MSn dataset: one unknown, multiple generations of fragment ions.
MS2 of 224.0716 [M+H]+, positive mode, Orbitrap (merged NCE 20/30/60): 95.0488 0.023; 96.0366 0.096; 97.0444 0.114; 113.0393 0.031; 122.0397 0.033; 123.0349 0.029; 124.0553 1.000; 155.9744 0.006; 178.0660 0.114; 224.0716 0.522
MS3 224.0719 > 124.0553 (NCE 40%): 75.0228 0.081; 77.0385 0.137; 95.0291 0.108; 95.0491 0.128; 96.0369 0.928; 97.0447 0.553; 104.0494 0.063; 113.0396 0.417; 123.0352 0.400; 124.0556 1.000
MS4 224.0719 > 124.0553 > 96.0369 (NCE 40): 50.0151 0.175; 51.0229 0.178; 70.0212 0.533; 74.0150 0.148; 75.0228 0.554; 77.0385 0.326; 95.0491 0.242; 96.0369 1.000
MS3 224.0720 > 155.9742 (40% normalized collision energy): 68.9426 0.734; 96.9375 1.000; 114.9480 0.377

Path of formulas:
C11H11FNO3+ -(C4H4O3)-> C7H7FN+ -(CH2N)-> C6H5F+
Q: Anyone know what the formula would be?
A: C11H10FNO3
Q: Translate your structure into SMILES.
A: O=C(O)C1CC(=O)N(c2ccc(F)cc2)C1
